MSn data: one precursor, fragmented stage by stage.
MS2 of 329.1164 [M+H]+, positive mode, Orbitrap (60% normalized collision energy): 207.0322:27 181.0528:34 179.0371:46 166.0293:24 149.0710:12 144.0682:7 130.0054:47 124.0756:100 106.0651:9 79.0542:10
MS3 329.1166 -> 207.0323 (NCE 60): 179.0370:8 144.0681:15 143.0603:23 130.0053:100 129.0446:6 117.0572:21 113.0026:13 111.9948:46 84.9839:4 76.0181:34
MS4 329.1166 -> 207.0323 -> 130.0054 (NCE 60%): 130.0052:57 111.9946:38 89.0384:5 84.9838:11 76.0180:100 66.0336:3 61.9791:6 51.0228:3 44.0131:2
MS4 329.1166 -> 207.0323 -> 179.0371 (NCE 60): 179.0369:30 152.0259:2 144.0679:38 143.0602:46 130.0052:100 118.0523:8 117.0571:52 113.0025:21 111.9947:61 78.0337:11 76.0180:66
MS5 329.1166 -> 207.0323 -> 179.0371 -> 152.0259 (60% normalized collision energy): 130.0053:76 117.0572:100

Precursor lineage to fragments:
C17H18ClN4O+ -(C7H10N2)-> C10H8ClN2O+ -(CO)-> C9H8ClN2+ -(CHN)-> C8H7ClN+
1. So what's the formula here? C17H17ClN4O
2. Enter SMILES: CCc1nc2ccc(Cl)cn2c1C(=O)NCc1cc(C)ccn1
